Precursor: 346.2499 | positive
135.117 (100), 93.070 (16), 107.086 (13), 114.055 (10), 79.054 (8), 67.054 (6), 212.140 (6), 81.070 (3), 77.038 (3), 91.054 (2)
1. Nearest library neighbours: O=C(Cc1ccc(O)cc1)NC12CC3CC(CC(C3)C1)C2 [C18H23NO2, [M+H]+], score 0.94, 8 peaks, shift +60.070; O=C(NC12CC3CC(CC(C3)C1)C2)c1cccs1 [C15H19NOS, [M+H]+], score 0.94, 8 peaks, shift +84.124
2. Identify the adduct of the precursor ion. [M+H]+
3. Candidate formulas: C13H31N9S (+0.9 ppm), C19H36ClNO2 (-2.4 ppm), C20H31N3O2 (+2.9 ppm); 14 CHNOPSFCl formulas within 10 ppm
4. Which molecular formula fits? C20H31N3O2
5. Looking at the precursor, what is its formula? C20H32N3O2+
6. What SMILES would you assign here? CN(C(=O)CCc1nc(C(C)(C)C)no1)C1C2CC3CC(C2)CC1C3
7. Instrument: Bruker timsTOF Pro 2
8. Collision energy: 40 eV
9. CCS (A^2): 191.6
